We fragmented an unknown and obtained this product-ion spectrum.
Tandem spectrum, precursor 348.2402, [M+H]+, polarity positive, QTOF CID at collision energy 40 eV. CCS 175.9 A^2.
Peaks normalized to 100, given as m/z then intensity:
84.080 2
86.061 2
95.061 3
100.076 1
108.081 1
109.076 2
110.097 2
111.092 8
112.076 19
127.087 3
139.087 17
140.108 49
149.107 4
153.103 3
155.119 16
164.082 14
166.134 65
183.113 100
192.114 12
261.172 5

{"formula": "C18H29N5O2", "smiles": "Cn1cncc1C1CCN(C(=O)NCC2(N3CCOCC3)CC2)CC1"}
